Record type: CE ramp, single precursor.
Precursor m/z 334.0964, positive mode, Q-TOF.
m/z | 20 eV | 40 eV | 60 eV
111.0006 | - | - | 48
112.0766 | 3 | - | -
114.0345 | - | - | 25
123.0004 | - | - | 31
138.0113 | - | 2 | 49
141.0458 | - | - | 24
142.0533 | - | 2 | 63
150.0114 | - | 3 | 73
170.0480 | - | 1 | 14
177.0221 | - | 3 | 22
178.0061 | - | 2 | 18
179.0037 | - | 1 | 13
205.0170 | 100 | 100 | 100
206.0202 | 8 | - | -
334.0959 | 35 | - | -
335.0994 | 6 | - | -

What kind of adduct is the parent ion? [M+H]+. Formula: C16H16ClN3O3. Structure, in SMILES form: C1CN(C(=O)c2cnn(-c3ccccc3Cl)c2)CCC1C(=O)O.
